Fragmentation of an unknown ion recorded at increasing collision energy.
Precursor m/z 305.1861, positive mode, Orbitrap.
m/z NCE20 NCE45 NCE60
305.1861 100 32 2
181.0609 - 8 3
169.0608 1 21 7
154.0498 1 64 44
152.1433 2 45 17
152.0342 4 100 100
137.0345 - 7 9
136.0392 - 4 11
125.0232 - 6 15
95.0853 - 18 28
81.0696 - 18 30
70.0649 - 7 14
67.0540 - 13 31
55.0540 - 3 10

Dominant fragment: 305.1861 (C17H25N2O3+) at low energy, 152.0342 (C7H6NO3+) at high energy.
Q: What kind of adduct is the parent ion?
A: [M+H]+
Q: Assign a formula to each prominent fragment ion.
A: 169.0608 C7H9N2O3+, 154.0498 C7H8NO3+, 152.1433 C10H18N+, 152.0342 C7H6NO3+, 136.0392 C7H6NO2+, 95.0853 C7H11+, 81.0696 C6H9+, 70.0649 C4H8N+
Q: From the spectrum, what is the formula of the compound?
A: C17H24N2O3
Q: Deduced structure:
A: COc1cc(=O)[nH]cc1C(=O)N1CCCC1C1CCCCC1
